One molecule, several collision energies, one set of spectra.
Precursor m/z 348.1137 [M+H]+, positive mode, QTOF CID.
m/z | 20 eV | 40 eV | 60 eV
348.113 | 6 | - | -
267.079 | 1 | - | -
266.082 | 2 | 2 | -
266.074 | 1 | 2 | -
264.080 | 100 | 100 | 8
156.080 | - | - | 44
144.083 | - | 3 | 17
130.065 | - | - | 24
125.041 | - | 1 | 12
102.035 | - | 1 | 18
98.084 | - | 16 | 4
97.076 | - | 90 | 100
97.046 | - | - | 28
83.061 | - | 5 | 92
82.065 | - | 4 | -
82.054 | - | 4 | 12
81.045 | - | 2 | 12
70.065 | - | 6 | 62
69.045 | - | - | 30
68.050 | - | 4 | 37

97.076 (C5H9N2+) becomes the base peak at high energy, while 264.080 (C12H14N3O2S+) holds that role at low energy.
- What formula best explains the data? C15H17N5O3S
- What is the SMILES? Cc1nc(CN2CCN(S(=O)(=O)c3cccc(C#N)c3)CC2)no1
